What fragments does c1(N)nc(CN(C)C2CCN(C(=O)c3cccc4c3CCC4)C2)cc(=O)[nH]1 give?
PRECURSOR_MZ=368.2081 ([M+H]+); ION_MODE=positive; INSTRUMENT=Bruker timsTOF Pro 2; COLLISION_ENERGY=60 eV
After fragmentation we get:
dominant (over 30%):
115.0546,117.0706,145.0652
intermediate (5 to 30%):
91.0542
minor (up to 5%):
96.0449
CCS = 186.3
